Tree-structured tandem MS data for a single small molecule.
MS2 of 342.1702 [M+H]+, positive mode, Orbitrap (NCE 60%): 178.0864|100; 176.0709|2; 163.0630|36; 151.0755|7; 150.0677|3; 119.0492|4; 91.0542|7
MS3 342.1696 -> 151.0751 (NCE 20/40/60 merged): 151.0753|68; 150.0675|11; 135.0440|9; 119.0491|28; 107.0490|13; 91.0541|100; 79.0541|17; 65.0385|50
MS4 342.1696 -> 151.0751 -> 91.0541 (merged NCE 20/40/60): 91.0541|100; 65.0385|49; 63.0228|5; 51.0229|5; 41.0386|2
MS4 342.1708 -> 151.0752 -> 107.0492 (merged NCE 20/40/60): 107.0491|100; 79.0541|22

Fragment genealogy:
C20H24NO4+ -(C11H13NO2)-> C9H11O2+ -(C2H4O2)-> C7H7+
C20H24NO4+ -(C11H13NO2)-> C9H11O2+ -(C2H4O)-> C7H7O+
Q: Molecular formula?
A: C20H23NO4
Q: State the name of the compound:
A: (+)-Corypalmine
Q: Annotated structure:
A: COc1cc2c(cc1O)CCN1Cc3c(ccc(OC)c3OC)CC21
